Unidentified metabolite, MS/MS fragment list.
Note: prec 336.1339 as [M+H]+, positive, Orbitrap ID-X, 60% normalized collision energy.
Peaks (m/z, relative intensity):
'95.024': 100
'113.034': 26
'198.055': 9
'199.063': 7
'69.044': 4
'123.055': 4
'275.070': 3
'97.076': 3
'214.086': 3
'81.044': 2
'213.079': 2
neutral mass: 335.1270
precursor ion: C19H18N3O3+
fragments: 199.063 C12H9NO2+, 198.055 C12H8NO2+, 95.024 C4H3N2O+
formula: C19H17N3O3
rdbe: 13
groups: amide, methoxy, benzene ring, furan, pyrazole
smiles: CCn1nccc1C(=O)Nc1cc2oc3ccccc3c2cc1OC
